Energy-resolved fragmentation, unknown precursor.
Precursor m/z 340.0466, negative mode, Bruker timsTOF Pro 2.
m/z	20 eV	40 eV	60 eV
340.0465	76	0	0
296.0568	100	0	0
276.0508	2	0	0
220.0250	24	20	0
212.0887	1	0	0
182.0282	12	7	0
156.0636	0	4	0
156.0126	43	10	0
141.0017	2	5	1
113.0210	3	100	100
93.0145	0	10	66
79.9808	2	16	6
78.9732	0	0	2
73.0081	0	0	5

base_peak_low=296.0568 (C14H12F2NO2S-); base_peak_high=113.0210 (C6H3F2-)
Ion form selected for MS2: [M-H]-. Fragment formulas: 296.0568 C14H12F2NO2S-; 220.0250 C8H8F2NO2S-; 182.0282 C8H8NO2S-; 156.0126 C6H6NO2S-; 113.0210 C6H3F2-; 93.0145 C6H2F-; 79.9808 H2NO2S-. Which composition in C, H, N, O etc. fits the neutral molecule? C15H13F2NO4S. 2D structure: CC(NS(=O)(=O)c1cccc(C(=O)O)c1)c1cc(F)ccc1F.
